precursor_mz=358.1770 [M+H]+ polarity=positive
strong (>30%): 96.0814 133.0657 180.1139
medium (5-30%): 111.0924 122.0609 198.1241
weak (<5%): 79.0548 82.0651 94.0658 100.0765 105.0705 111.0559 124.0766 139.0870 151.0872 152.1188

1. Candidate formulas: C19H23N3O4 (+2.4 ppm), C17H28FN3S2 (-3.2 ppm), C11H27N5O6S (+4.3 ppm), C15H27F3NO3P (+4.6 ppm); 53 CHNOPSFCl formulas within 10 ppm
2. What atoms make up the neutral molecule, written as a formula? C19H23N3O4
3. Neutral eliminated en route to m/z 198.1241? C10H8O2
4. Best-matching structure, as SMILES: Cc1noc(CC2(O)CCCN(C(=O)Cc3ccc4c(c3)CCO4)C2)n1
5. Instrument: Bruker timsTOF Pro 2
6. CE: 40 eV
7. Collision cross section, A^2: 182.0
